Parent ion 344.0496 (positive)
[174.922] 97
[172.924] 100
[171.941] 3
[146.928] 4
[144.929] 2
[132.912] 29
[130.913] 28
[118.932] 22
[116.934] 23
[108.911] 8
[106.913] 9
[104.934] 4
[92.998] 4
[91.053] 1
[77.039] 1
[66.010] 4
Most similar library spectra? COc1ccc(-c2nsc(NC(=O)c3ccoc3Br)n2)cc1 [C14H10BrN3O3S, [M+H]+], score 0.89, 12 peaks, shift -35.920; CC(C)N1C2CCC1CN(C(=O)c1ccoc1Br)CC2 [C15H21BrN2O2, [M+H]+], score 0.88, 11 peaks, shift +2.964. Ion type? [M+H]+. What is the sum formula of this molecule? C14H18BrNO4. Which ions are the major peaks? 172.924 C5H2BrO2+; 116.934 C3H2Br+; 92.998 C5HO2+; 66.010 C4H2O+. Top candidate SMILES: O=C(c1ccoc1Br)N1CCOCC1C1CCCC1O. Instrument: Bruker timsTOF Pro 2. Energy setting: 60 eV. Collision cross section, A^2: 162.6.
